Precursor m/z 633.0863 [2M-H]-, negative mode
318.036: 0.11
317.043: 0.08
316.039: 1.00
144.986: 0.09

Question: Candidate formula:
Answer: C13H13ClFNO5
Question: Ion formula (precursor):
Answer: C26H25Cl2F2N2O10-
Question: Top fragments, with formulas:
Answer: 316.039 C13H12ClFNO5-, 144.986 C6H3ClFO-
Question: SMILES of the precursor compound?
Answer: O=C(O)C1COCCN1C(=O)COc1ccc(F)c(Cl)c1
Question: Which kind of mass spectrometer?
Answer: Bruker timsTOF Pro 2
Question: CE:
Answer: 20 eV
Question: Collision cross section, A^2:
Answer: 234.5
